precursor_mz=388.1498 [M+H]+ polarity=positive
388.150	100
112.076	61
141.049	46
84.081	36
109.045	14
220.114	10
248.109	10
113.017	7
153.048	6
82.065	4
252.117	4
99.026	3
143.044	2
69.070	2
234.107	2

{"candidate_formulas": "C20H22FN3O2S (+2.2 ppm), C12H21N9O4S (-3.1 ppm), C15H27ClFNO7 (-9.0 ppm); 110 CHNOPSFCl formulas within 10 ppm", "formula": "C20H22FN3O2S", "precursor_ion": "C20H23FN3O2S+", "fragments": "112.076 C6H10NO+, 109.045 C7H6F+, 84.081 C5H10N+", "smiles": "C1CC(C(=O)Nc2nc(C3CC3)cs2)CN(C(=O)Cc2ccc(F)cc2)C1", "name": "N-(4-cyclopropyl-1,3-thiazol-2-yl)-1-[2-(4-fluorophenyl)acetyl]piperidine-3-carboxamide", "instrument": "Bruker timsTOF Pro 2", "collision_energy": "stepped 20/40/60 eV", "ccs": "182.2"}
